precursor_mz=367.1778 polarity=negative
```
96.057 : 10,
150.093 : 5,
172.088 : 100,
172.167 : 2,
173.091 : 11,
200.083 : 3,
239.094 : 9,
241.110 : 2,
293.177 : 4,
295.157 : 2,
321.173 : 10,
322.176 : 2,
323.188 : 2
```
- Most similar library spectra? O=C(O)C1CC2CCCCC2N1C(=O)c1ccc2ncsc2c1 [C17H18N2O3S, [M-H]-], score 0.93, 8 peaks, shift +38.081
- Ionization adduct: [M-H]-
- Determine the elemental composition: C20H24N4O3
- Structure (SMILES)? Cc1nc(C)n(-c2ccc(C(=O)N3C(C(=O)O)CC4CCCCC43)cc2)n1
- Which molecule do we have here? 1-[4-(3,5-dimethyl-1H-1,2,4-triazol-1-yl)benzoyl]-octahydro-1H-indole-2-carboxylic acid
- MS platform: Bruker timsTOF Pro 2
- Energy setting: 40 eV
- CCS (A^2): 196.3
